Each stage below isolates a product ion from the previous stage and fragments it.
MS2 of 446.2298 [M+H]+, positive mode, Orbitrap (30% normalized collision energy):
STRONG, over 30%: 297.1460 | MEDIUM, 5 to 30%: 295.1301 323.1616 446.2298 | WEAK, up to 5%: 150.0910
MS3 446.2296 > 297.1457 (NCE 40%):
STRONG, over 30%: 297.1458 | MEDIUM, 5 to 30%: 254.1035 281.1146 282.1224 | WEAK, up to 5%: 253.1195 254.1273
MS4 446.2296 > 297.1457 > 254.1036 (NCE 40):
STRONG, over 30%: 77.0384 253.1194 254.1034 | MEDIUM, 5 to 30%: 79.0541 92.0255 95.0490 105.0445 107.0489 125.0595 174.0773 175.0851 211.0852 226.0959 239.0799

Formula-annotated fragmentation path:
C24H28N7O2+ -(C9H11NO)-> C15H17N6O+ -(C2H5N)-> C13H12N5O+
1. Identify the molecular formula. C24H27N7O2
2. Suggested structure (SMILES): COc1cccc(Nc2nc(N3CCN(c4ccccc4OC)CC3)nc3c2cnn3C)c1
